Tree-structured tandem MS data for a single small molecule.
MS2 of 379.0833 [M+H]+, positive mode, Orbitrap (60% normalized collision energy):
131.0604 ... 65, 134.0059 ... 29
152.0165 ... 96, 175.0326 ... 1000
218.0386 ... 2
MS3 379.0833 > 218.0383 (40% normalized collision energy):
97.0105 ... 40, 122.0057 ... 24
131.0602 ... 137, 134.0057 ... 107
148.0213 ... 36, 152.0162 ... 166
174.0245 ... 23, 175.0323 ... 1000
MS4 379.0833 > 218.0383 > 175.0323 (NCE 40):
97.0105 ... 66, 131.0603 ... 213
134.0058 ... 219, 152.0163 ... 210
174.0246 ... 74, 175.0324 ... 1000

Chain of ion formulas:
C17H14F3N4OS+ -(C7H6F3N)-> C10H8N3OS+ -(CHNO)-> C9H7N2S+
1. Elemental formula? C17H13F3N4OS
2. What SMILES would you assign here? O=C(NCc1nccnc1-c1ccsc1)Nc1ccc(C(F)(F)F)cc1
